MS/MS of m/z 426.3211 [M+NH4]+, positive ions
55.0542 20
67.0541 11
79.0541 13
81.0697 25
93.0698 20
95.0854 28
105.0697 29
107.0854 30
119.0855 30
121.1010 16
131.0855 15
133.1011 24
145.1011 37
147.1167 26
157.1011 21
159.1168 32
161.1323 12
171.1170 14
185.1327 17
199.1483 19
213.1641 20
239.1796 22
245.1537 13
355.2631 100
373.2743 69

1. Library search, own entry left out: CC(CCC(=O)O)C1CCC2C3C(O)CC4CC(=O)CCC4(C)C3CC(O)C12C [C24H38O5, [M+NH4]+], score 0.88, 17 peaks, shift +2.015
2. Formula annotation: C24H40O5
3. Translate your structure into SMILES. C12CC(O)C3(C)C(C(C)CCC(=O)O)CCC3C1C(O)CC1CC(O)CCC12C
4. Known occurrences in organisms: Homo sapiens, Caenorhabditis elegans
5. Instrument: Orbitrap ID-X, MSn scans merged into one pseudo-MS2
6. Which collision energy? stepped or merged NCE 15/20/40/60
